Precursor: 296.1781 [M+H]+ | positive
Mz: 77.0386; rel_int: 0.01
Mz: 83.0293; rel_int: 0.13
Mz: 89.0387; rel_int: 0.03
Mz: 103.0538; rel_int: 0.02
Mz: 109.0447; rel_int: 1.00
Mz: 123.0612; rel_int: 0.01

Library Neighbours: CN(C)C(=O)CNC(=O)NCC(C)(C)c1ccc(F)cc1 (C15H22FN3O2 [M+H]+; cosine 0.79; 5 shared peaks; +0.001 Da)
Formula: C15H22FN3O2
Fragments: 109.0447 C7H6F+; 89.0387 C7H5+
Rdbe: 6
Smiles: CNC(=O)NC(=O)CNC(Cc1ccc(F)cc1)C(C)C
Name: 1-(2-{[1-(4-fluorophenyl)-3-methylbutan-2-yl]amino}acetyl)-3-methylurea
Instrument: Bruker timsTOF Pro 2
Collision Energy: 60 eV
